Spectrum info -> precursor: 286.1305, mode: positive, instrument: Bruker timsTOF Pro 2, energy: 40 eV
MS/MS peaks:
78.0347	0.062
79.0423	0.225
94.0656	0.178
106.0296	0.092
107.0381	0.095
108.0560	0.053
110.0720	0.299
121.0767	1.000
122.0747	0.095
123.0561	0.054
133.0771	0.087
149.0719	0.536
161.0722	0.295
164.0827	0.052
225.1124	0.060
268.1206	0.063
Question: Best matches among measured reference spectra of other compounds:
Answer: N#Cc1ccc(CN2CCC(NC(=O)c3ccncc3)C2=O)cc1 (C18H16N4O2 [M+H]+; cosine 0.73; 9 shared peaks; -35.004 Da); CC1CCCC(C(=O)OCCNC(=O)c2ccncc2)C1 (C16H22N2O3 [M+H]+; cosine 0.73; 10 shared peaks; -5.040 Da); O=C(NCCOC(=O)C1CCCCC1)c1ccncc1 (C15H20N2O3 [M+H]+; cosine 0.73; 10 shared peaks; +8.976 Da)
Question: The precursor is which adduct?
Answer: [M+H]+
Question: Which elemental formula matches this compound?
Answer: C14H15N5O2
Question: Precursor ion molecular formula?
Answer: C14H16N5O2+
Question: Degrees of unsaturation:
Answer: 10
Question: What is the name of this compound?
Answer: N-[1-(1-methyl-1H-pyrazol-4-yl)-2-oxopyrrolidin-3-yl]pyridine-4-carboxamide
Question: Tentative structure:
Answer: C1CN(c2cnn(C)c2)C(=O)C1NC(=O)c1ccncc1
